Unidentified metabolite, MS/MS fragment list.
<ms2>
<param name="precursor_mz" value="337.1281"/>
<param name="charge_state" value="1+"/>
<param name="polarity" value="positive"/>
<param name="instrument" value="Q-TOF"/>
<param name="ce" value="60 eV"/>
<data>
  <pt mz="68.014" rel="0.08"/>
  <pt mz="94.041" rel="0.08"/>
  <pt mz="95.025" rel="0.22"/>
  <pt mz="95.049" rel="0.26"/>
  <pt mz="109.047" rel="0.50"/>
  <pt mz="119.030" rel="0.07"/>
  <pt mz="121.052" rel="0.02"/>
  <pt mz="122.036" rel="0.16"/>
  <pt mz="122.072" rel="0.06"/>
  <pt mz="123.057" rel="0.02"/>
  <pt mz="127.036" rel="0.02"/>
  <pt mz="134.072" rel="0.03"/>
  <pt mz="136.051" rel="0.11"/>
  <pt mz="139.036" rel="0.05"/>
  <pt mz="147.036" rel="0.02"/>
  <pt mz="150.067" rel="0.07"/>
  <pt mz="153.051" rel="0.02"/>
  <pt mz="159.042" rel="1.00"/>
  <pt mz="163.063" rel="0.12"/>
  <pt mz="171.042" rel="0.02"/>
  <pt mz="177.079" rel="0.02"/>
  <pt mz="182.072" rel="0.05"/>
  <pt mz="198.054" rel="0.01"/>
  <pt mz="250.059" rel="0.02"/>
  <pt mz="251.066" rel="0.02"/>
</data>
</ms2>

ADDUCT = [M+H]+
NEUTRAL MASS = 336.1198
PRECURSOR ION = C16H16F3N4O+
FRAGMENTS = 163.063 C7H7N4O+; 159.042 C8H6F3+; 122.036 C5H4N3O+
FORMULA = C16H15F3N4O
RDBE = 10
GROUPS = amide; aniline nitrogen; benzene ring; pyrimidine; trifluoromethyl
SMILES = C1CC1N(Cc1ccc(C(F)(F)F)cc1)C(=O)c1cncnc1N
